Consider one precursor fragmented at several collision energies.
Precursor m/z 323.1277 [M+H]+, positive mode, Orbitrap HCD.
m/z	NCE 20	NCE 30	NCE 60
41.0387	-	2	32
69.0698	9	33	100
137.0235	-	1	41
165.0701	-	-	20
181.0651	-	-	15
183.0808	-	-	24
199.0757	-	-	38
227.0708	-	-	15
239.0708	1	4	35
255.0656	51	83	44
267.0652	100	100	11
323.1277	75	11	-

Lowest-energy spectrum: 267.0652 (C16H11O4+) on top. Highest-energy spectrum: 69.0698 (C5H9+) on top.
Formula:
C20H18O4
Structural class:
Isoflavonoids / Isoflav-2-enes
2D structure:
CC(C)=CCc1cc(-c2coc3cc(O)ccc3c2=O)ccc1O
Which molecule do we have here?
Neobavaisoflavone
Most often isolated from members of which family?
Fabaceae
